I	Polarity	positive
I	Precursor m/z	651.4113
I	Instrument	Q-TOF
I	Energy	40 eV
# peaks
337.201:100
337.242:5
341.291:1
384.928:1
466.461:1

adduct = [2M+Na]+
formula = C18H26N4O
precursor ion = C36H52N8NaO2+
fragments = 337.201 C18H26N4NaO+
